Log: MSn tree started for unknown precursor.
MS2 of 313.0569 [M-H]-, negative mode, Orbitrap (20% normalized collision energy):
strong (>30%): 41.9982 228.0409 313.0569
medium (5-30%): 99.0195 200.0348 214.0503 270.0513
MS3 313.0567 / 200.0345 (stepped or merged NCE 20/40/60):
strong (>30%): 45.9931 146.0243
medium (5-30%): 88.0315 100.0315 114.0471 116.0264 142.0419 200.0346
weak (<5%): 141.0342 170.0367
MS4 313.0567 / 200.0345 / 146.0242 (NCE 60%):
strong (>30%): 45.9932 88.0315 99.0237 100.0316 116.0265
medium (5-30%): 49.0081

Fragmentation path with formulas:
C14H9N4O5-, minus C3H3N3O2 gives C11H6NO3-, minus C3H2O gives C8H4NO2-
{"formula": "C14H10N4O5", "smiles": "O=C1CN(N=Cc2ccc(-c3ccc([N+](=O)[O-])cc3)o2)C(=O)N1", "name": "dantrolene"}
